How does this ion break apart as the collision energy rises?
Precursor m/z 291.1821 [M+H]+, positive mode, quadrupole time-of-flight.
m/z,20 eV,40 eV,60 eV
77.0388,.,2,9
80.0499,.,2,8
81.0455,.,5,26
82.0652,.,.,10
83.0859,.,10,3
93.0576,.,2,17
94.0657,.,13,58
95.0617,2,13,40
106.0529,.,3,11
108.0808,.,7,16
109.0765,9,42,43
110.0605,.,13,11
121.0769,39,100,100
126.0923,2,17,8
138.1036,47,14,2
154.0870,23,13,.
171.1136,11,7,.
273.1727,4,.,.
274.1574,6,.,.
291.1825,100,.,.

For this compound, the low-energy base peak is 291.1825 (C15H23N4O2+) and the high-energy base peak is 121.0769 (C7H9N2+).
Q: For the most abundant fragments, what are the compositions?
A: 171.1136 C8H15N2O2+, 154.0870 C8H12NO2+, 138.1036 C7H12N3+, 126.0923 C7H12NO+, 121.0769 C7H9N2+, 110.0605 C6H8NO+, 109.0765 C6H9N2+, 108.0808 C7H10N+
Q: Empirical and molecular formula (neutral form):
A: C15H22N4O2
Q: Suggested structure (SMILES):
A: C(=O)(C1CC(=O)NC(CC)C1)N1CCCc2n[nH]cc2C1
